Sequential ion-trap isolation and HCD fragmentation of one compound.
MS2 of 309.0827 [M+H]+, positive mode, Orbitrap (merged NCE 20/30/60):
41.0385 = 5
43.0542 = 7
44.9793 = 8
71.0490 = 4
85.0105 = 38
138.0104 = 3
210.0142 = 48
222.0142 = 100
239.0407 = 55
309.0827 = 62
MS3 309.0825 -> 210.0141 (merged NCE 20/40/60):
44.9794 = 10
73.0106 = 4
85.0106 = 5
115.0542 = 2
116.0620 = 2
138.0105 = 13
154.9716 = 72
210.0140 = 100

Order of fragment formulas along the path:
C15H18ClN2OS+ -(C5H9NO)-> C10H9ClNS+
formula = C15H17ClN2OS
smiles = CCCC(=O)NCCc1csc(-c2ccc(Cl)cc2)n1
name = Azoramide
